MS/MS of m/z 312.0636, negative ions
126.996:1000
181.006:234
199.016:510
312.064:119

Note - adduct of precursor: [M-H]-. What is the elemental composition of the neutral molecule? C14H16ClNO5. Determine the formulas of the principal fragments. 181.006 C9H6ClO2-; 126.996 C6H4ClO-. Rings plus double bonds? 7. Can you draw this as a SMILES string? CC(Oc1ccccc1Cl)C(=O)N1CCOCC1C(=O)O. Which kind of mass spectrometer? Bruker timsTOF Pro 2. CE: 20 eV. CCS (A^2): 252.1.
